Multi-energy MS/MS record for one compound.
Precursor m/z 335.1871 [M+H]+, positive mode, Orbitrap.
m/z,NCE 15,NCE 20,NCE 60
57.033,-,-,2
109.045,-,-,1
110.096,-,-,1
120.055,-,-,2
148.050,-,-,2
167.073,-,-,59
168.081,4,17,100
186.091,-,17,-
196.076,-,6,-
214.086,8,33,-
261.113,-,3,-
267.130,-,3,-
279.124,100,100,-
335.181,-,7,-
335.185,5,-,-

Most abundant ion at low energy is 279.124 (C16H15N4O+); at high energy it is 168.081 (C12H10N+).
1. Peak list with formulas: 279.124 C16H15N4O+; 168.081 C12H10N+; 167.073 C12H9N+
2. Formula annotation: C20H22N4O
3. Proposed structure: CC(C)(C)n1nccc1NC(=O)c1nc2ccccc2cc1C1CC1
